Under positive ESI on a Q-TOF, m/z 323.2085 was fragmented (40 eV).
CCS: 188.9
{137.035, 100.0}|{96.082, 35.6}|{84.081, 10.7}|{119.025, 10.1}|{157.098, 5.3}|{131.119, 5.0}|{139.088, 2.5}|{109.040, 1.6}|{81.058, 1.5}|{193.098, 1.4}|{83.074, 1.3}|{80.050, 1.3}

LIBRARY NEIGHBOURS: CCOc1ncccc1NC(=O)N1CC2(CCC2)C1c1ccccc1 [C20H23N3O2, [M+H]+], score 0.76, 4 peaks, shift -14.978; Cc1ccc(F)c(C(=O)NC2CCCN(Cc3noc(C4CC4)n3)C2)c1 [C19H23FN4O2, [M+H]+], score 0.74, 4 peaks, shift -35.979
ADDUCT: [M+H]+
NEUTRAL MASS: 322.2005
CANDIDATE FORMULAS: C9H26N10OS (+0.1 ppm), C16H26N4O3 (+2.3 ppm), C11H27ClN8O (+4.9 ppm), C11H24F2N8O (-9.0 ppm); 17 CHNOPSFCl formulas within 10 ppm
FORMULA: C16H26N4O3
FRAGMENTS: 137.035 C6H5N2O2+, 96.082 C6H10N+, 84.081 C5H10N+
GROUPS: alcohol, tertiary amine, urea, pyridine, pyrrolidine
SMILES: C1N(C)CCC1(O)CNC(=O)Nc1ccc(OCC(C)C)nc1
